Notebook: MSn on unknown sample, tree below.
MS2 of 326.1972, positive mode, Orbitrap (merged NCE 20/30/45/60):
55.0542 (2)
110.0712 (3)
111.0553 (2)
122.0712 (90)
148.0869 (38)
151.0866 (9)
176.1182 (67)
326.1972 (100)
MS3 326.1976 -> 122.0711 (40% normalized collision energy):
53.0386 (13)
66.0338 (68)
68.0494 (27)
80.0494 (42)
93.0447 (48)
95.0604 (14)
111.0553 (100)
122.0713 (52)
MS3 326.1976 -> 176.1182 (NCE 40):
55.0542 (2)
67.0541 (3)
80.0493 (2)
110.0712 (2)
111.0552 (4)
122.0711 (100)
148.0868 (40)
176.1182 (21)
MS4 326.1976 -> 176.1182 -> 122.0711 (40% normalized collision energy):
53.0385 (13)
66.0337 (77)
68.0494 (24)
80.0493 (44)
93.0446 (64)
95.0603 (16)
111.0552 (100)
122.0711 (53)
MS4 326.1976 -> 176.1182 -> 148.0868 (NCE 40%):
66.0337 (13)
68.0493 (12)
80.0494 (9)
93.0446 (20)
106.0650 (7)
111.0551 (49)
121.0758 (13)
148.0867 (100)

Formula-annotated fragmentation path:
C18H24N5O+ -(C12H16N2O)-> C6H8N3+
C18H24N5O+ -(C8H10N2O)-> C10H14N3+ -(C4H6)-> C6H8N3+
C18H24N5O+ -(C8H10N2O)-> C10H14N3+ -(C2H4)-> C8H10N3+
adduct	[M+H]+
formula	C18H23N5O
smiles	Cc1ccnc(N2CCC(n3nc4c(cc3=O)CCCC4)CC2)n1
